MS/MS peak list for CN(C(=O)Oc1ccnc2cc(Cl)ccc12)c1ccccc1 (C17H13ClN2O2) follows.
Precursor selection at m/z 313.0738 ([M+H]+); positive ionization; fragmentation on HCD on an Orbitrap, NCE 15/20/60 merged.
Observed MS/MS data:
ABUNDANT (above 30% of base peak): 106.065, 134.060
LESS ABUNDANT (5-30%): 95.049, 313.074
LOW ABUNDANCE (below 5%): 77.039, 79.054, 93.034, 105.045
